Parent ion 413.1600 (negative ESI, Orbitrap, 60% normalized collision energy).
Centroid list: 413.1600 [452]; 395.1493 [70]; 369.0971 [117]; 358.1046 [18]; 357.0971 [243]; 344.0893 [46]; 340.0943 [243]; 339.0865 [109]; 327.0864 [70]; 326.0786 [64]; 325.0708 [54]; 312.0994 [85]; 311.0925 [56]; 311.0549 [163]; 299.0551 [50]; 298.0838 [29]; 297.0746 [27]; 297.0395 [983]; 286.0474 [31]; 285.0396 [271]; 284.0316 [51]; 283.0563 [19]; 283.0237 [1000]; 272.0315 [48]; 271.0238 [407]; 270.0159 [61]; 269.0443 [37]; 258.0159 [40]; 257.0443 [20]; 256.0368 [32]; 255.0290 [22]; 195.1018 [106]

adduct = [M-H]-
formula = C23H26O7
smiles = CC(C)=CCc1c(O)cc2oc3cc(O)c(O)c(CCC(C)(C)O)c3c(=O)c2c1O
name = Garcinone C
reported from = Garcinia mangostana, Garcinia xipshuanbannaensis
